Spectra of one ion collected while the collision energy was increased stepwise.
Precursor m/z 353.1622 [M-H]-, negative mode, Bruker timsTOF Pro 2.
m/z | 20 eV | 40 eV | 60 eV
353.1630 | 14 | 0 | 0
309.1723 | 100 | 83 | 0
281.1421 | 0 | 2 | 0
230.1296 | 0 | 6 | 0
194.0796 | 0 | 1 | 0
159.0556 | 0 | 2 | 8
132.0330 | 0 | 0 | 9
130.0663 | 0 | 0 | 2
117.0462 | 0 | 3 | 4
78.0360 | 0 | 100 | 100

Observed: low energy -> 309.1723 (C18H21N4O-) base peak; high energy -> 78.0360 (C5H4N-) base peak.
Q: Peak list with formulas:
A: 309.1723 C18H21N4O-, 78.0360 C5H4N-
Q: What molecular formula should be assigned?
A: C19H22N4O3
Q: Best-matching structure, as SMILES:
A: CCN1CCN(c2ccccc2NC(=O)c2ccc(C(=O)O)nc2)CC1
